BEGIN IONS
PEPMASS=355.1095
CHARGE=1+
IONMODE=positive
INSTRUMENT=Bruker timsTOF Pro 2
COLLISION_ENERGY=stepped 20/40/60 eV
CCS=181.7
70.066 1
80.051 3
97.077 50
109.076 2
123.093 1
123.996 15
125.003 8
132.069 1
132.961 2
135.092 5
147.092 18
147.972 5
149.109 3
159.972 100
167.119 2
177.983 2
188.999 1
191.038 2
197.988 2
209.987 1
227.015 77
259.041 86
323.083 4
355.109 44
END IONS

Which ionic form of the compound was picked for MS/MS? [M+H]+. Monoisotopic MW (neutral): 354.1014. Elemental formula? C16H20Cl2N4O. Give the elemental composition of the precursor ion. C16H21Cl2N4O+. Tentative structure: COC1CC(c2nc(C)c(C)[nH]2)N(Cc2ncc(Cl)cc2Cl)C1.
